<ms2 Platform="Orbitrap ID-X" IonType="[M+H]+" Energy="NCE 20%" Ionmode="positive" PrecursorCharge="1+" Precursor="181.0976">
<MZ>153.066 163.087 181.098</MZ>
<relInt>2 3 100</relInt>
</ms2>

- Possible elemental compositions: C9H12N2O2 (+2.5 ppm), C6H13FN2O3 (-3.9 ppm)
- What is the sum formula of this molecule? C9H12N2O2
- In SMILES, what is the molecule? CC1CCCc2nc(C(=O)O)cn21
